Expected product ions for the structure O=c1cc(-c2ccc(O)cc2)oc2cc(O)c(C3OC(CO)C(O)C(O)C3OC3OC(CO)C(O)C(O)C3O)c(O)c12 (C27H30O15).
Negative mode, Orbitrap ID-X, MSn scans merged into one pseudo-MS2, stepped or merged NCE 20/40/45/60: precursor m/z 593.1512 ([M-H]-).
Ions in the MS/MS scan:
BIG PEAKS (30-100%):
59.0133 [C2H3O2-]	117.0346	131.0138 [C8H3O2-]	175.0035 [C9H3O4-]	293.0450 [C17H9O5-]
MID-SIZE PEAKS (5-30%):
55.0188 [C3H3O-]	71.0133 [C3H3O2-]	85.0293 [C4H5O2-]	89.0238 [C3H5O3-]	101.0238 [C4H5O3-]	103.0190	113.0239 [C5H5O3-]	173.0243 [C10H5O3-]	269.0447 [C15H9O5-]	282.0526 [C16H10O5-]	283.0610 [C16H11O5-]	311.0556 [C17H11O6-]	323.0554 [C18H11O6-]	413.0871 [C21H17O9-]	593.1512 [C27H29O15-]
